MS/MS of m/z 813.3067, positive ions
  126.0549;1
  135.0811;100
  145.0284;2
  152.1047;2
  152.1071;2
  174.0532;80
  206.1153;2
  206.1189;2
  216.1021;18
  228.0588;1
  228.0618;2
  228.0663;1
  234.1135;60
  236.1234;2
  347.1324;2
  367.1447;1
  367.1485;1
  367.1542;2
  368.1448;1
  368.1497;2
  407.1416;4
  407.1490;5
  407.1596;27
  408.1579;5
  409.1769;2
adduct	[2M+H]+
formula	C21H21F3N2O3
fragments	216.1021 C13H14NO2+
smiles	COc1ccc(CCNC(=O)C2CC(=O)N(c3cccc(C(F)(F)F)c3)C2)cc1
instrument	Bruker timsTOF Pro 2
collision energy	60 eV
ccs	269.7
